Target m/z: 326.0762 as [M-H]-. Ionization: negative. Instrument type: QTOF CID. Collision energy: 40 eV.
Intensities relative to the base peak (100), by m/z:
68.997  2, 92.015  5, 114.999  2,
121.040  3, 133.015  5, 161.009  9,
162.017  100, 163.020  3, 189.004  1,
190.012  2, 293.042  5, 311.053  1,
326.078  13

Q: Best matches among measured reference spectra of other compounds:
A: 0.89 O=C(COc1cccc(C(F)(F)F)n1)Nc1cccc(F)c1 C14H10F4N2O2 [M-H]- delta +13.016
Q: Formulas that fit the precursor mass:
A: C15H16F2NO3P (-0.3 ppm), C14H12F3N3O3 (+1.2 ppm), C13H17ClF3NO3 (-4.4 ppm), C11H21NO6S2 (+7.5 ppm), C10H19Cl2N5O3 (-9.2 ppm); 71 CHNOPSFCl formulas within 10 ppm
Q: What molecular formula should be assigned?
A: C14H12F3N3O3
Q: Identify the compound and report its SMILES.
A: COc1ncccc1CNC(=O)c1ccc(C(F)(F)F)[nH]c1=O
